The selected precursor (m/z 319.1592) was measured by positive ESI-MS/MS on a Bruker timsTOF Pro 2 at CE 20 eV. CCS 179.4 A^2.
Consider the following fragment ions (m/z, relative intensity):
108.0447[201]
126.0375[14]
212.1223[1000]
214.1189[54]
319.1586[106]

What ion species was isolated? [M+H]+. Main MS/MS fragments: 212.1223 C10H18N3S+, 108.0447 C6H6NO+. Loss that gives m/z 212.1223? C6H5NO. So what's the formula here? C16H22N4OS. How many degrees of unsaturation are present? 8. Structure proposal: s1cc(CN2CCN(C(=O)c3c[nH]cc3C)CC2)nc1CC.
